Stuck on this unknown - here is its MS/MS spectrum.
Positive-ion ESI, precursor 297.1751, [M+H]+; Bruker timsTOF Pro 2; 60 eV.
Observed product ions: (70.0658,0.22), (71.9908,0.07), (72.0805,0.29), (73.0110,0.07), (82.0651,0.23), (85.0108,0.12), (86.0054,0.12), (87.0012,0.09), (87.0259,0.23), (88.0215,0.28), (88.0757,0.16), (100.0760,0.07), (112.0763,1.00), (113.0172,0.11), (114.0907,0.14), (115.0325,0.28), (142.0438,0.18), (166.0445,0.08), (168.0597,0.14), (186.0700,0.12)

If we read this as [M+H]+, the neutral should be 297.1751 - 1.0073 = 296.1678 Da.
We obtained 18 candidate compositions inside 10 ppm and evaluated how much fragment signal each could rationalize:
C11H25FN4O2S -1.4 ppm, 86%
C14H24N4OS +2.5 ppm, 100%
C12H29N2O2PS -3.1 ppm, 97%
C12H26FN2O3P +4.4 ppm, 78%
C11H22F2N4O3 +6.2 ppm, 81%
The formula C14H24N4OS best accounts for the observed fragments, at +2.5 ppm and RDBE 5.
Annotated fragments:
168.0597 C7H10N3S+, loss of C7H15NO
142.0438 C5H8N3S+, loss of C9H17NO
115.0325 C4H7N2S+, loss of C10H18N2O
114.0907 C6H12NO+, loss of C8H13N3S
112.0763 C6H10NO+, loss of C8H15N3S
88.0757 C4H10NO+, loss of C10H15N3S
82.0651 C5H8N+, loss of C9H17N3OS
72.0805 C4H10N+, loss of C10H15N3OS
70.0658 C4H8N+, loss of C10H17N3OS
Which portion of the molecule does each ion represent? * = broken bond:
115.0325 *c1nc(CC)ns1
114.0907 *CC1CN(C)CCO1
112.0763 *CC1CN(C)CCO1
88.0757 *CN(C)CCO*
Output: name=N-(cyclopropylmethyl)-3-ethyl-N-[(4-methylmorpholin-2-yl)methyl]-1,2,4-thiadiazol-5-amine; formula=C14H24N4OS; smiles=CCc1nsc(N(CC2CC2)CC2CN(C)CCO2)n1
